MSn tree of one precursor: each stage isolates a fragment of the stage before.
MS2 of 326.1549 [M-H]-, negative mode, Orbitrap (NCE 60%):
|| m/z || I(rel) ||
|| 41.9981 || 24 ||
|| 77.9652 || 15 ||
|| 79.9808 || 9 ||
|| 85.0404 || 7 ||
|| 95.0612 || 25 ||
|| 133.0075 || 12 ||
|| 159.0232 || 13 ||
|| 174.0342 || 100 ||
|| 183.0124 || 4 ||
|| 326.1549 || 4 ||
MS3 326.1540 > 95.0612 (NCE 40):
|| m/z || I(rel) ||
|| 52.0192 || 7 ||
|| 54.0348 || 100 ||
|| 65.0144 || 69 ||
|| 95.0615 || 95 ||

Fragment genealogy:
C15H24N3O3S- -(C10H17NO3S)-> C5H7N2-
{"formula": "C15H25N3O3S", "smiles": "Cc1nn(C)cc1S(=O)(=O)NC(=O)CC1CCC(C)(C)CC1"}
